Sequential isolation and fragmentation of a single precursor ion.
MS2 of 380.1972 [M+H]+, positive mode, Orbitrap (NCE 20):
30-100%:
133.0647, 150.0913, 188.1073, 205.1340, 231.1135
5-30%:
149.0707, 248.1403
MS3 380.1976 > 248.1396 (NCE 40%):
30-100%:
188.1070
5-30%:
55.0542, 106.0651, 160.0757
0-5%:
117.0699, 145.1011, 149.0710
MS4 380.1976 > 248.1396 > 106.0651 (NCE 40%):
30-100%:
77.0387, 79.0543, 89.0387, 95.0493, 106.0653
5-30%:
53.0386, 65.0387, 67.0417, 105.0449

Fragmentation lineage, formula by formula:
C22H26N3O3+ -(C9H8O)-> C13H18N3O2+ -(C6H10N2O2)-> C7H8N+
1. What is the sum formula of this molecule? C22H25N3O3
2. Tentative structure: O=C(NCc1cccc(NC(=O)C2CCC2)c1)NC1c2ccccc2CC1O
